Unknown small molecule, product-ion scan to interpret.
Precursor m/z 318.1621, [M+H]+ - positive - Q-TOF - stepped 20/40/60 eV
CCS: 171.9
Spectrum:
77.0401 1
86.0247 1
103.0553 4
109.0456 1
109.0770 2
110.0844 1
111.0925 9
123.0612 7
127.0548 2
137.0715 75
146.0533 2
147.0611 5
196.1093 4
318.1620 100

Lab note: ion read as [M+H]+, so M = 318.1621 - 1.0073 = 317.1548 Da.
Formula: C17H20FN3O2, +2.7 ppm, RDBE 9 (one of 31 candidates at 10 ppm).
Given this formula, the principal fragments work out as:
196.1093 C9H14N3O2+, loss of C8H7F
147.0611 C10H8F+, loss of C7H13N3O2
137.0715 C7H9N2O+, loss of C10H12FNO
123.0612 C8H8F+, loss of C9H13N3O2
111.0925 C6H11N2+, loss of C11H10FNO2
Annotated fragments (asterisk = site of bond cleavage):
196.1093 *C(O)CN(*)C(=O)c1c(C)nn(C)c1C
137.0715 *C(=O)c1c(C)nn(C)c1C
123.0612 *CC(*)c1ccc(F)cc1
111.0925 *c1c(C)nn(C)c1C
The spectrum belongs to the C17H20FN3O2 compound Cc1nn(C)c(C)c1C(=O)N1CC(O)CC1c1ccc(F)cc1.
